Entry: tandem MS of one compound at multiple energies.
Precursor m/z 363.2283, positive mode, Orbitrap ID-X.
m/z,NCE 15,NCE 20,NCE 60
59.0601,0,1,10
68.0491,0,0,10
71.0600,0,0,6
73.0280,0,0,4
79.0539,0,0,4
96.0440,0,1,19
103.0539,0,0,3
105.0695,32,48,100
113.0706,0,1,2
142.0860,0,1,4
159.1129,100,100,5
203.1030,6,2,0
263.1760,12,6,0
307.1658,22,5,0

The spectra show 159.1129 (C7H15N2O2+) as the strongest signal at low energy, with 105.0695 (C8H9+) taking its place at high energy.
ADDUCT: [M+H]+
FORMULA: C20H30N2O4
SMILES: CCOC(=O)C1CN(C(=O)OC(C)(C)C)CC1NC(C)c1ccccc1
